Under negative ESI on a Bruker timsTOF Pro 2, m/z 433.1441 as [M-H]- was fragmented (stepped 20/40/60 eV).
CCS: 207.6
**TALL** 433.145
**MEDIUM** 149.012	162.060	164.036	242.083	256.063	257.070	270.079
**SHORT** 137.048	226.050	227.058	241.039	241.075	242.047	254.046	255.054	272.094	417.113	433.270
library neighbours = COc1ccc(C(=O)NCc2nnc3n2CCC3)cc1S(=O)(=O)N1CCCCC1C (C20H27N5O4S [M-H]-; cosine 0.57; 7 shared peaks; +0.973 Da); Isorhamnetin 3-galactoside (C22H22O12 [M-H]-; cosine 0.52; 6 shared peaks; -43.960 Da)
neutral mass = 434.1512
formula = C21H26N2O6S
fragments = 270.079 C15H12NO4-; 256.063 C14H10NO4-; 242.083 C14H12NO3-; 164.036 C8H6NO3-; 149.012 C7H3NO3-
smiles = COc1cc(O)cc(NC(=O)c2ccc(OC)c(S(=O)(=O)N3CCCCC3C)c2)c1
